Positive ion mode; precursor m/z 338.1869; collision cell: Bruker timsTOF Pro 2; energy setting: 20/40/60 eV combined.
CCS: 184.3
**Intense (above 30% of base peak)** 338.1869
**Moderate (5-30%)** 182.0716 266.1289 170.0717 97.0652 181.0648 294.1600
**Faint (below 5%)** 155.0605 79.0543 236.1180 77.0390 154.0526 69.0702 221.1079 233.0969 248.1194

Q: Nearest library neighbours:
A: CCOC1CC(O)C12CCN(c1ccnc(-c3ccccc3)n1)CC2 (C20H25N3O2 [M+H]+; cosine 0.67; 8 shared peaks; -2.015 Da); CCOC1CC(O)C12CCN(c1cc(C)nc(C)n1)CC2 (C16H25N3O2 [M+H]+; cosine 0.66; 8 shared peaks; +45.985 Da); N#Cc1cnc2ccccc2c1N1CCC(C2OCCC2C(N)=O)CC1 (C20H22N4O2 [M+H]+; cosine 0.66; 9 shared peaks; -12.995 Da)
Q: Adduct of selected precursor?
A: [M+H]+
Q: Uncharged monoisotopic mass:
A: 337.1790
Q: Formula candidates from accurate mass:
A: C20H23N3O2 (+1.8 ppm), C15H29FNO4P (-6.5 ppm), C16H29ClFNO3 (-7.0 ppm); 29 CHNOPSFCl formulas within 10 ppm
Q: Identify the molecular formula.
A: C20H23N3O2
Q: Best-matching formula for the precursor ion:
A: C20H24N3O2+
Q: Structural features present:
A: alcohol; nitrile; benzene ring; pyridine; piperidine
Q: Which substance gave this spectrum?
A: 4-{1-ethoxy-3-hydroxy-7-azaspiro[3.5]nonan-7-yl}quinoline-3-carbonitrile
Q: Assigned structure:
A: CCOC1CC(O)C12CCN(c1c(C#N)cnc3ccccc13)CC2
